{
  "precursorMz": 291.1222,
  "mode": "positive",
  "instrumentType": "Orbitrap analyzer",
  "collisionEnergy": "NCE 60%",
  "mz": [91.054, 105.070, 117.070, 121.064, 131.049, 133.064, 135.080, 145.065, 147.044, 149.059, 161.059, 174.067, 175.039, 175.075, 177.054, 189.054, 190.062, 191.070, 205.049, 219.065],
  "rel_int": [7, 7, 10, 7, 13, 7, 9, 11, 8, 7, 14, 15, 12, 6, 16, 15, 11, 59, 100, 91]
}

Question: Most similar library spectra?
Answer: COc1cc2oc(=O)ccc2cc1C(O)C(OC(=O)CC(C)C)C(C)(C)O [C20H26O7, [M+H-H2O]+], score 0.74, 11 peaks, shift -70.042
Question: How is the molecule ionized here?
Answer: [M+H]+
Question: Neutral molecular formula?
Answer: C16H18O5
Question: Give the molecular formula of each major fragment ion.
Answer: 219.065 C12H11O4+, 205.049 C11H9O4+, 191.070 C11H11O3+, 177.054 C10H9O3+, 174.067 C11H10O2+
Question: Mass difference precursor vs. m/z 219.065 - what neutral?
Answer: C4H8O
Question: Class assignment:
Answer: Coumarins and derivatives
Question: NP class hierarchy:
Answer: Shikimates and Phenylpropanoids > Coumarins > Simple coumarins
Question: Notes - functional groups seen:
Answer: alcohol; methoxy; benzene ring
Question: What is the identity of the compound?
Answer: (-)-Toddanol
Question: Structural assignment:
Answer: C=C(C)C(O)Cc1c(OC)cc2oc(=O)ccc2c1OC
Question: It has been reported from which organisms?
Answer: Toddalia asiatica
